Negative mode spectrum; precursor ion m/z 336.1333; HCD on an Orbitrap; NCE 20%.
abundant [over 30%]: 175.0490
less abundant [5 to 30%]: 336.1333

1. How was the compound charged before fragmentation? [M-H]-
2. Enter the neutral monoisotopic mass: 337.1402
3. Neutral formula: C17H18F3N3O
4. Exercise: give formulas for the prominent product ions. 175.0490 C7H6F3N2-
5. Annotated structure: C(F)(F)(F)c1cc(C2CC2)n(CCNC(=O)c2ccccc2C)n1
